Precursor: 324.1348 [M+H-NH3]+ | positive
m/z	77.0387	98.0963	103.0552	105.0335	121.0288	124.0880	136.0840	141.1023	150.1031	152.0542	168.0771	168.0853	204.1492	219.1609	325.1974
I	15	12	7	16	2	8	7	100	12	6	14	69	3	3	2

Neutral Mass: 340.1535
Candidate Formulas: C9H22FN8O3P (+1.2 ppm), C18H20N4O3 (+1.6 ppm), C10H25ClN8OS (-5.8 ppm), C13H18F2N8O (-9.1 ppm); 50 CHNOPSFCl formulas within 10 ppm
Formula: C18H20N4O3
Diagnostic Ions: 77.0387 = phenyl
Smiles: NC(=O)CN(C(=O)c1ccc(=O)n(-c2ccccc2)n1)C1CCCC1
Instrument: Bruker timsTOF Pro 2
Collision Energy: 40 eV
Ccs: 180.9
